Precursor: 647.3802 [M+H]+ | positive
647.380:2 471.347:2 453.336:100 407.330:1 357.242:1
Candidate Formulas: C30H56F2O12 (-1.6 ppm), C36H54O10 (+1.9 ppm), C24H52F2N10O6S (-4.8 ppm); 199 CHNOPSFCl formulas within 5 ppm
Formula: C36H54O10
Fragments: 453.336 C30H45O3+
Class: Lipids and lipid-like molecules / Prenol lipids
Np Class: Terpenoids / Triterpenoids / Oleanane triterpenoids
Name: Monoglucuronylglycyrrhetinic acid
Smiles: CC1(C(=O)O)CCC2(C)CCC3(C)C(=CC(=O)C4C5(C)CCC(OC6OC(C(=O)O)C(O)C(O)C6O)C(C)(C)C5CCC43C)C2C1
Instrument: Orbitrap ID-X
Collision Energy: 20% (normalized)
